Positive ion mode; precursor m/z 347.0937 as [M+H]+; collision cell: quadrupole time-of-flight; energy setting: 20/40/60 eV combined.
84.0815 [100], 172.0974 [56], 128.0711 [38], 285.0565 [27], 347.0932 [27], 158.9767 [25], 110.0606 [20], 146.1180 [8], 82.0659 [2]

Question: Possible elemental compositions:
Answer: C19H11FN4O2 (-0.5 ppm), C9H17F3N6OS2 (+2.0 ppm), C15H20Cl2N2O3 (+3.8 ppm), C14H14N6O3S (+4.7 ppm), C17H10F4N4 (+6.5 ppm); 101 CHNOPSFCl formulas within 10 ppm
Question: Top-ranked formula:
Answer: C15H20Cl2N2O3
Question: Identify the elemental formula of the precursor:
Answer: C15H21Cl2N2O3+
Question: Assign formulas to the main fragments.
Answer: 172.0974 C8H14NO3+; 128.0711 C6H10NO2+; 84.0815 C5H10N+
Question: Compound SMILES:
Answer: O=C(NCc1ccc(Cl)c(Cl)c1)N1CCCC(OCCO)C1
